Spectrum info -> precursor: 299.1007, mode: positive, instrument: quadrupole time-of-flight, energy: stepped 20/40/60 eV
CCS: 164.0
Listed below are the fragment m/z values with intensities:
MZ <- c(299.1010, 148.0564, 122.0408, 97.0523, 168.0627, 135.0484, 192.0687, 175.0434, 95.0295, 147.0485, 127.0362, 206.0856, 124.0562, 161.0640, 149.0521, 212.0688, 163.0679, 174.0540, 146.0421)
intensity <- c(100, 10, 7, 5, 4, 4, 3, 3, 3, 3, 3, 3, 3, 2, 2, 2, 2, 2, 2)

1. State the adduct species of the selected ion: [M+H]+
2. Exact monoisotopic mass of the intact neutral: 298.0929
3. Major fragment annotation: 192.0687 C13H8N2+, 135.0484 C8H6FN+, 97.0523 C5H7NO+
4. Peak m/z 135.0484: C8H6FN+
5. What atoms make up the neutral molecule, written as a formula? C14H13F3N2O2
6. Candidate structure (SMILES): C(=O)(c1oc(C)nc1C)N(CC(F)F)c1ccc(F)cc1
